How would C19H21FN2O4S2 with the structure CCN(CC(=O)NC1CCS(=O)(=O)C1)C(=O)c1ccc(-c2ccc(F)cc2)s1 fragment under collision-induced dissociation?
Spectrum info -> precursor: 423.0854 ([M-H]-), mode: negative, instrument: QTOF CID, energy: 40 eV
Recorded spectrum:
STRONG, >30%: 98.0122	127.0513	177.0182 | MEDIUM, 5-30%: 78.9859	216.0205 | WEAK, <5%: 191.0324	233.0311	245.0613
CCS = 203.9
